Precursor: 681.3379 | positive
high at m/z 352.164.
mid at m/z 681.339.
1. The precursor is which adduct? [2M+Na]+
2. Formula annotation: C18H23N3O3
3. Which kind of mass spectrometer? Bruker timsTOF Pro 2
4. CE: 20 eV
5. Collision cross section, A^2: 272.2
